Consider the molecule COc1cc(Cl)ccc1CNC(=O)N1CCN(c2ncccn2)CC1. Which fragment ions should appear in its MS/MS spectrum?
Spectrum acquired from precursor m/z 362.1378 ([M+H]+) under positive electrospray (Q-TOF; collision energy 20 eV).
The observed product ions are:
362.1381, 0.04 | 220.1198, 0.02 | 206.1035, 0.05 | 191.0933, 0.06 | 165.1141, 0.55 |
155.0263, 1.00 | 125.0154, 0.03 | 122.0715, 0.05
Ion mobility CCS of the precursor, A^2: 176.9
